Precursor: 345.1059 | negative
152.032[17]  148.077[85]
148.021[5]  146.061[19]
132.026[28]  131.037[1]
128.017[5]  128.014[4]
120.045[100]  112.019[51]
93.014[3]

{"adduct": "[M-H]-", "candidate_formulas": "C18H16F2N2O3 (+0.8 ppm), C12H26O7S2 (+3.4 ppm), C21H15FN2O2 (+4.1 ppm), C11H13F3N8O2 (+5.3 ppm), C18H16F6 (-7.1 ppm); 89 CHNOPSFCl formulas within 10 ppm", "formula": "C18H16F2N2O3", "fragments": "152.032 C8H4F2N-; 148.077 C9H10NO-; 146.061 C9H8NO-; 132.026 C8H3FN-; 120.045 C7H6NO-", "groups": "amide, phenol, benzene ring, aryl fluoride", "smiles": "O=C(NCC(=O)N1CCCc2cccc(O)c21)c1ccc(F)cc1F", "name": "2,4-difluoro-N-[2-(8-hydroxy-1,2,3,4-tetrahydroquinolin-1-yl)-2-oxoethyl]benzamide", "instrument": "Bruker timsTOF Pro 2", "collision_energy": "60 eV", "ccs": "178.6"}
